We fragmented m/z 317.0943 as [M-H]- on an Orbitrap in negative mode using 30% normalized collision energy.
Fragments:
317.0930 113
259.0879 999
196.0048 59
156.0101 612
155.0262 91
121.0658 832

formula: C16H15FN2O4
fragments: 259.0879 C14H12FN2O2-, 196.0048 C8H3FNO4-, 155.0262 C6H4FN2O2-, 121.0658 C8H9O-
groups: amide; nitro; benzene ring; aryl fluoride
smiles: CCc1ccc(OCC(=O)Nc2ccc(F)c([N+](=O)[O-])c2)cc1
